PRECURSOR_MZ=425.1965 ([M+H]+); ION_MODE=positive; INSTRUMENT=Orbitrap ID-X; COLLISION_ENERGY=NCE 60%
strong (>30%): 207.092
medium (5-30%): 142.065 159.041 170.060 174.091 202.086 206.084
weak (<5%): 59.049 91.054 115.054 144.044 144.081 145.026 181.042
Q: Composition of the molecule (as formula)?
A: C26H24N4O2
Q: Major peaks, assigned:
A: 207.092 C14H11N2+, 206.084 C14H10N2+, 174.091 C11H12NO+, 170.060 C11H8NO+, 142.065 C10H8N+
Q: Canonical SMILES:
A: COCCn1c(C(=O)NC(c2ccccc2)c2nc3ccccc3[nH]2)cc2ccccc21
